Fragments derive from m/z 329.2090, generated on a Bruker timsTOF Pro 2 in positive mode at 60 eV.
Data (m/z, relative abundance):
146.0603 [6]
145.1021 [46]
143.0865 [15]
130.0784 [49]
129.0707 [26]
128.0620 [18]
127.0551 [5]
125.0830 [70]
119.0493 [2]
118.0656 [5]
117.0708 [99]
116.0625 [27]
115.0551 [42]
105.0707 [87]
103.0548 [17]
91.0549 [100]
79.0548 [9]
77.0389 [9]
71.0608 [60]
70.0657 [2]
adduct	[M+H]+
formula	C17H24N6O
smiles	CCC1Cc2ccccc2CN1C(=O)NCc1nnc(N(C)C)[nH]1
